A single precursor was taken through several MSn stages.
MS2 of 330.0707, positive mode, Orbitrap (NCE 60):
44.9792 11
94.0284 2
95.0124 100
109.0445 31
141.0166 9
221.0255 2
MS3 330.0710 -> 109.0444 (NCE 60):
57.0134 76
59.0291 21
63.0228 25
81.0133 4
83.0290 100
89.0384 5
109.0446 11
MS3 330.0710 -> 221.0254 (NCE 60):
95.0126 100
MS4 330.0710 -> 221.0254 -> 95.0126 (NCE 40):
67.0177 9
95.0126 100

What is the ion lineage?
C16H13FN3O2S+ -(C9H7N3O2S)-> C7H6F+
C16H13FN3O2S+ -(C7H6F)-> C9H7N3O2S+ -(C4H4N3S)-> C5H3O2+
Adduct: [M+H]+
Formula: C16H12FN3O2S
Smiles: O=C(Nc1ccc(SCc2ccccc2F)nn1)c1ccco1
